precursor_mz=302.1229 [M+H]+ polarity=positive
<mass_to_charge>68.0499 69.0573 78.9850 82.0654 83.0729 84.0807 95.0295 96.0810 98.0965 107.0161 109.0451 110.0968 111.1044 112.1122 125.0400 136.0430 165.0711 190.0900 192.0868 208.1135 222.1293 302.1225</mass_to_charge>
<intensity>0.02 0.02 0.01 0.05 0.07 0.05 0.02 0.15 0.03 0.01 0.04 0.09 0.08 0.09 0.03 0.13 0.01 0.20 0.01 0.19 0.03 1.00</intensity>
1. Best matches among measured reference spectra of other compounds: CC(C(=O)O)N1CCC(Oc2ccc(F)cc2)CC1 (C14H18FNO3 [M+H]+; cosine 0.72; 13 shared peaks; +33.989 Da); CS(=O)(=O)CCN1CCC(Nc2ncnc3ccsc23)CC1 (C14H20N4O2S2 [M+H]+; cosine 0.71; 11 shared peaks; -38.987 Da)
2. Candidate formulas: C7H20FN7OS2 (+0.5 ppm), C14H20FNO3S (+2.8 ppm), C10H19F3N3O2P (-3.6 ppm), C9H18F3N5OS (-9.3 ppm); 34 CHNOPSFCl formulas within 10 ppm
3. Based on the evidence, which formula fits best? C14H20FNO3S
4. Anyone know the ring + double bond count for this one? 5
5. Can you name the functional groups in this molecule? sulfone, tertiary amine, benzene ring, piperidine, aryl fluoride
6. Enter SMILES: CS(=O)(=O)CCN1CCC(Oc2ccc(F)cc2)CC1
7. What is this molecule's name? 4-(4-fluorophenoxy)-1-(2-methanesulfonylethyl)piperidine
8. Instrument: Bruker timsTOF Pro 2
9. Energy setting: 20/40/60 eV combined
10. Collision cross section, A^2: 169.9
